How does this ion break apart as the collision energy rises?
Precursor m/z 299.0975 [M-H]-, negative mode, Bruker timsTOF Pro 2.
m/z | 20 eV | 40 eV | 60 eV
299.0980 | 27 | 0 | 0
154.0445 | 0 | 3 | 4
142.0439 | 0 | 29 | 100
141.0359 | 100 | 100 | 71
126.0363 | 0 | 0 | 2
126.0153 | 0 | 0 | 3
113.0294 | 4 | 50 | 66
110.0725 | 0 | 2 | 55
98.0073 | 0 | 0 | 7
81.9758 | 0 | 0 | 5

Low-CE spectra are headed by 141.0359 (C10H5O-); high-CE spectra are headed by 142.0439 (C5H8N3S-).
Formula	C15H16N4OS
Smiles	CC(C)c1nc(SCc2ncc(-c3ccccc3)o2)n[nH]1
